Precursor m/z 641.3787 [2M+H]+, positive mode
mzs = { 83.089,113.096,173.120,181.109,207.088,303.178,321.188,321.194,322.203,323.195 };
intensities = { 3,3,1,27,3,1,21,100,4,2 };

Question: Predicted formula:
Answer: C16H24N4O3
Question: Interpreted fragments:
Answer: 181.109 C8H13N4O+, 113.096 C7H13O+
Question: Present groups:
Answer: amide, piperazine
Question: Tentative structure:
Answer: CC(C)C1CCOC1C(=O)N1CCN(c2ccc(=O)[nH]n2)CC1
Question: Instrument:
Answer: Bruker timsTOF Pro 2
Question: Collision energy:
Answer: 40 eV
Question: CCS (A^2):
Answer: 243.4
